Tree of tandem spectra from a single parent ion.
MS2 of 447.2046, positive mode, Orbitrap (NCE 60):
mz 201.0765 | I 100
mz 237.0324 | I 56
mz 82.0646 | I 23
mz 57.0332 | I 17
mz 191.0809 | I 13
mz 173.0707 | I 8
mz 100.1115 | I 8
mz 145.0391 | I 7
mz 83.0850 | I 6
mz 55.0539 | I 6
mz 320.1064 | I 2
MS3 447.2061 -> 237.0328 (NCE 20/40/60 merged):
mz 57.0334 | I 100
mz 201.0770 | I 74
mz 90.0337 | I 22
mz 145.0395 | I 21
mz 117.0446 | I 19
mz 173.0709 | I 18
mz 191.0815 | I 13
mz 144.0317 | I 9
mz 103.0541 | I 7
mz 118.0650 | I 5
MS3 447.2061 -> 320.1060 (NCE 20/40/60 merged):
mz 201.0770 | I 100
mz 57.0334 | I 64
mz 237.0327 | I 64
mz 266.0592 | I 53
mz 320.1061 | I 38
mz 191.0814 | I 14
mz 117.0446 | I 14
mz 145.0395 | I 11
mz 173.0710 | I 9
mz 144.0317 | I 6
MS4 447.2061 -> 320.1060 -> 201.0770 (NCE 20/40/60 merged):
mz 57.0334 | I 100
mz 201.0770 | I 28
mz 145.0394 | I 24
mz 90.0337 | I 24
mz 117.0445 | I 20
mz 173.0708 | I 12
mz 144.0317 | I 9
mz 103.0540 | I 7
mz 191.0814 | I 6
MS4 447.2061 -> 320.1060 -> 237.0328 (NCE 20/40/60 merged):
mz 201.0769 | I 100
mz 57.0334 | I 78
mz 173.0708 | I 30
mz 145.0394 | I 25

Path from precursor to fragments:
C22H31N4O4S+ -(C12H22N2O)-> C10H9N2O3S+
C22H31N4O4S+ -(C7H13NO)-> C15H18N3O3S+ -(C5H9N)-> C10H9N2O3S+
ADDUCT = [M+H]+
FORMULA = C22H30N4O4S
SMILES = CCc1nc(-c2ccc(S(=O)(=O)N3CCC(C(=O)NC4CCCCC4)CC3)cc2)no1
NAME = N-CYCLOHEXYL-1-[4-(5-ETHYL-1,2,4-OXADIAZOL-3-YL)BENZENESULFONYL]PIPERIDINE-4-CARBOXAMIDE
